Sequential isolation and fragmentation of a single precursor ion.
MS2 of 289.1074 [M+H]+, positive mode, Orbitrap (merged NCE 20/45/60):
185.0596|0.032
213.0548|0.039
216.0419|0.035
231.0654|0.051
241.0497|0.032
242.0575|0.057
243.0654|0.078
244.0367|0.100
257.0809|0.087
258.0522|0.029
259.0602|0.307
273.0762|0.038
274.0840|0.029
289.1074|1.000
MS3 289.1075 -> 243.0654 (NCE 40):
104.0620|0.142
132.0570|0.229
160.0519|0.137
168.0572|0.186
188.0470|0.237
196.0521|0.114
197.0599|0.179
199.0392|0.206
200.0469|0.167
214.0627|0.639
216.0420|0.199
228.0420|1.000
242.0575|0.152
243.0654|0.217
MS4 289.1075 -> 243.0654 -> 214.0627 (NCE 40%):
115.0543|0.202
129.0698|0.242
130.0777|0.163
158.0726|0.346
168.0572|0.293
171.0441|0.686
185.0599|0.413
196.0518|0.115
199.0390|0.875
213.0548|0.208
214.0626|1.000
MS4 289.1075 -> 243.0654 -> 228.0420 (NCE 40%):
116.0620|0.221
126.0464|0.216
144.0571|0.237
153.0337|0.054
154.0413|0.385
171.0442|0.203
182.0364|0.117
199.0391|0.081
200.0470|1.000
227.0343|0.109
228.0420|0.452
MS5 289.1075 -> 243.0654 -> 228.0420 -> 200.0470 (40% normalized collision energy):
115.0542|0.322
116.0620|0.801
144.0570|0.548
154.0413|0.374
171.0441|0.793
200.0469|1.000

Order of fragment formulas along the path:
C16H17O5+ -(C2H6O)-> C14H11O4+ -(CHO)-> C13H10O3+
C16H17O5+ -(C2H6O)-> C14H11O4+ -(CH3)-> C13H8O4+ -(CO)-> C12H8O3+
{"formula": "C16H16O5", "smiles": "COc1c2c(c(OC)c3oc(=O)ccc13)OC(C)(C)C=C2", "name": "Racemosin"}
